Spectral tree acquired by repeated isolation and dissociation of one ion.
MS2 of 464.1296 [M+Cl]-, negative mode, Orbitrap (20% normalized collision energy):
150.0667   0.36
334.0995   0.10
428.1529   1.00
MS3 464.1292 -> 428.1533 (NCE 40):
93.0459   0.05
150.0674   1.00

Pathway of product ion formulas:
C24H20ClFN5O2- -(ClH)-> C24H19FN5O2-
Q: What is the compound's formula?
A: C24H20FN5O2
Q: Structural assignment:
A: O=C(Cc1cn(-c2ccccc2)nc1-c1ccc(F)cc1)NCC(=O)Nc1cccnc1
